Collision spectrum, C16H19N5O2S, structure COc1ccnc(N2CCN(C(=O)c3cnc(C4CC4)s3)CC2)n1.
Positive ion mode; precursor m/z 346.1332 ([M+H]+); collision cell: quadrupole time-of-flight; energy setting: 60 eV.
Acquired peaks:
Intense [above 30% of base peak]	124.022
Moderate [5-30%]	80.050, 97.011, 152.017
